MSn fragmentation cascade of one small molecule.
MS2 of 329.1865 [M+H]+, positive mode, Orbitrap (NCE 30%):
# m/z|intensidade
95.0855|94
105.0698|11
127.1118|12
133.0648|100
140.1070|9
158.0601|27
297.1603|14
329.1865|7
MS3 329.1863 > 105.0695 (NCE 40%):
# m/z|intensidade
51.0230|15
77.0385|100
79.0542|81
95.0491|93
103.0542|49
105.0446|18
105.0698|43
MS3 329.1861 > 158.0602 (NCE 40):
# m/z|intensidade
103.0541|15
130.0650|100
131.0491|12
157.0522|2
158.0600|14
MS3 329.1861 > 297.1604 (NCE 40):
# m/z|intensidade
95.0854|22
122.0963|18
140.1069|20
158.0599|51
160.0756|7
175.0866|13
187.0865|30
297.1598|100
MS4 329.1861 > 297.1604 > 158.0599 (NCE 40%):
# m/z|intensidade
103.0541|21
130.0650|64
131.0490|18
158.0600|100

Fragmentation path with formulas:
C19H25N2O3+ -(C11H16N2O3)-> C8H9+
C19H25N2O3+ -(C9H17NO2)-> C10H8NO+
C19H25N2O3+ -(CH4O)-> C18H21N2O2+ -(C8H13NO)-> C10H8NO+
FORMULA: C19H24N2O3
SMILES: COCCC1(c2nc(C3CCOc4ccccc43)no2)CCCC1
